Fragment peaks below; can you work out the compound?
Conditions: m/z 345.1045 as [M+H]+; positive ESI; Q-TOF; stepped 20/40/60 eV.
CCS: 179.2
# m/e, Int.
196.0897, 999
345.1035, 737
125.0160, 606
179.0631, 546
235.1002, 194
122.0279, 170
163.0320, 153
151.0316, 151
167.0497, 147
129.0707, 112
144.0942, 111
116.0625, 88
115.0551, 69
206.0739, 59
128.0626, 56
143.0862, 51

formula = C15H21ClN2O3S
smiles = CCS(=O)(=O)NCC(=O)N1CCCCC1c1cccc(Cl)c1
